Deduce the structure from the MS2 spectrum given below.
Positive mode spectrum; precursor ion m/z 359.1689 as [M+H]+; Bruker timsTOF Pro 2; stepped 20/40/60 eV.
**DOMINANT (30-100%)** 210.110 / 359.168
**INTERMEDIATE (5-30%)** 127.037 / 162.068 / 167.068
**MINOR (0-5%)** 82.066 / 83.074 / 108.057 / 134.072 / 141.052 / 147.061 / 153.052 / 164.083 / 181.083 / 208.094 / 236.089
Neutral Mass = 358.1605
Formula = C19H20F2N4O
Smiles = Cn1cc(-c2cc(CN3CCCC(c4cc(F)ccc4F)C3)on2)cn1
